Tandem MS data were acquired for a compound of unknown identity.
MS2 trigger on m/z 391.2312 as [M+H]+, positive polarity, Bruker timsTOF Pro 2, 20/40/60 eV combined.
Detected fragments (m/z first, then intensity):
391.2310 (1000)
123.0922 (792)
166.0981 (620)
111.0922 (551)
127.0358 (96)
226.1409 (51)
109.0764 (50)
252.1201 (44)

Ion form [M+H]+; neutral M computed as 391.2312 - 1.0073 = 390.2239.
Formula: C21H28F2N4O, +2.1 ppm, RDBE 9 (one of 53 candidates at 10 ppm).
Annotated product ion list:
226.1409 C13H18F2N+, loss of C8H11N3O
166.0981 C8H12N3O+, loss of C13H17F2N
127.0358 C7H5F2+, loss of C14H24N4O
123.0922 C7H11N2+, loss of C14H18F2N2O
111.0922 C6H11N2+, loss of C15H18F2N2O
Assign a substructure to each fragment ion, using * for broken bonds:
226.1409 *N1CCC(CCc2ccc(F)cc2F)CC1
166.0981 *C(=O)NCc1c(C)nn(C)c1C
127.0358 *Cc1ccc(F)cc1F
123.0922 *Cc1c(C)nn(C)c1C
Confirmed: Cc1nn(C)c(C)c1CNC(=O)N1CCC(CCc2ccc(F)cc2F)CC1 (C21H28F2N4O).
Be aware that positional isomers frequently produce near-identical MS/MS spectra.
